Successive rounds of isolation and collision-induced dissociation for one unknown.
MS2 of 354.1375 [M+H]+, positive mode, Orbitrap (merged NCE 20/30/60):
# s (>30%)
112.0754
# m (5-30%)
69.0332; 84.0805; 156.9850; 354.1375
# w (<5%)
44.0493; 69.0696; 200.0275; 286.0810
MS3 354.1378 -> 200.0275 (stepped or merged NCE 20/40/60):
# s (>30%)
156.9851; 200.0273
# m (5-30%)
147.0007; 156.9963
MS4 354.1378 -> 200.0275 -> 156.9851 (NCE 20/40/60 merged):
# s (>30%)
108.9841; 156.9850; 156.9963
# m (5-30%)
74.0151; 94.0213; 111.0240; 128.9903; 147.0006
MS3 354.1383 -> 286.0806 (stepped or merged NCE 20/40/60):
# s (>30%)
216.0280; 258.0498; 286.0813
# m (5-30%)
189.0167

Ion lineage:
C17H22ClFN3O2+ -(C8H14N2O)-> C9H8ClFNO+ -(C2H5N)-> C7H3ClFO+
Formula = C17H21ClFN3O2
Smiles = O=C1CCCN1CCN1CCN(C(=O)c2ccc(Cl)cc2F)CC1
